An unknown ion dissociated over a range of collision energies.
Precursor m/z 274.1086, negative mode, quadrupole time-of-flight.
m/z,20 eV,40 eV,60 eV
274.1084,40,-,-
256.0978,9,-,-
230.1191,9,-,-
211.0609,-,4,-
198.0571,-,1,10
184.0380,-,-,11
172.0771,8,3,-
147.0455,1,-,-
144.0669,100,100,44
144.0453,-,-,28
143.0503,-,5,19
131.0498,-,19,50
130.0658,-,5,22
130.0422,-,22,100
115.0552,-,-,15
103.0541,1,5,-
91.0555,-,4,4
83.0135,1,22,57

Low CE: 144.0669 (C6H10NO3-) most intense. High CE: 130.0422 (C9H6O-) most intense.
ADDUCT	[M-H]-
FORMULA	C15H17NO4
SMILES	O=C(O)CC1COCCN1C(=O)C1Cc2ccccc21
